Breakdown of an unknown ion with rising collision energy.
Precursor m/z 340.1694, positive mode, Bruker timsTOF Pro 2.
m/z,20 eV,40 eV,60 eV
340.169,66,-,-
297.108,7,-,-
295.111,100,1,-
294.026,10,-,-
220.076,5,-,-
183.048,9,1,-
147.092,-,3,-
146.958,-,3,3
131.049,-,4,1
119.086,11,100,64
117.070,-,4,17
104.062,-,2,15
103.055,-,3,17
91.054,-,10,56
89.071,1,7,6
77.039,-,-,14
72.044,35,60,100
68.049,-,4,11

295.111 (C14H19N2O3S+) dominates at low energy and 72.044 (C3H6NO+) at high energy.
adduct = [M+H]+
fragments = 295.111 C14H19N2O3S+, 119.086 C9H11+, 117.070 C9H9+, 104.062 C8H8+, 103.055 C8H7+, 77.039 C6H5+, 72.044 C3H6NO+, 68.049 C4H6N+
formula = C16H25N3O3S
smiles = O=C(N(C)C)N1CCN(S(=O)(=O)c2c(C)cc(C)cc2C)CC1
name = N,N-dimethyl-4-(2,4,6-trimethylbenzenesulfonyl)piperazine-1-carboxamide
